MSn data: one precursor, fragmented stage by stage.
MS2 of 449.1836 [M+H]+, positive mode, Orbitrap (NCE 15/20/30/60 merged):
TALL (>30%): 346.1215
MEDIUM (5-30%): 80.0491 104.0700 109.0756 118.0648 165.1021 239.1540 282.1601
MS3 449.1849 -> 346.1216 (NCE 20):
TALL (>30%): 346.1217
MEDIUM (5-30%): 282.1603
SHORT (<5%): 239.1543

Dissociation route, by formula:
C21H29N4O5S+ -(C4H9NO2)-> C17H20N3O3S+
1. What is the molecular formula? C21H28N4O5S
2. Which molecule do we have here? ETHYL N-({1-[4-METHYL-5-(4-METHYLPHENYL)-1,1-DIOXIDO-3-ISOTHIAZOLYL]-4-PIPERIDINYL}CARBAMOYL)GLYCINATE
3. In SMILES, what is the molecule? CCOC(=O)CNC(=O)NC1CCN(C2=NS(=O)(=O)C(c3ccc(C)cc3)=C2C)CC1
